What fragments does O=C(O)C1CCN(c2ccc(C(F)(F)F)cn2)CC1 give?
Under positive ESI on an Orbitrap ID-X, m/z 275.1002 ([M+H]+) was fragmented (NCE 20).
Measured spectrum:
m/e: 175.0479 229.0948 257.0895 275.1001
Relative intensity: 0.04 0.13 0.24 1.00
annotation: [C7H6F3N2+] [C11H12F3N2+] [C12H12F3N2O+] [C12H14F3N2O2+]
